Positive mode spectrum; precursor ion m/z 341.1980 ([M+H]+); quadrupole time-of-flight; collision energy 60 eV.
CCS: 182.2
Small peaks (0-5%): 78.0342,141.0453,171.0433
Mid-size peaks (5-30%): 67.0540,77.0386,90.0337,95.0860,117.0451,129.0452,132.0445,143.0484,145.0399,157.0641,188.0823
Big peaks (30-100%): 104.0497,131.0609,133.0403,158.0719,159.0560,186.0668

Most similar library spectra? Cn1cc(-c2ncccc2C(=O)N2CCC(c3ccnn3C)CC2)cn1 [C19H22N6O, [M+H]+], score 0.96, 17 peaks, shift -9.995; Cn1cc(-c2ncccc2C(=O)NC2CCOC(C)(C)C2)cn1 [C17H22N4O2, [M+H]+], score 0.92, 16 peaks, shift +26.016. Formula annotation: C19H24N4O2. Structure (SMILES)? Cn1cc(-c2ncccc2C(=O)N2CCOC3(CCCCC3)C2)cn1.
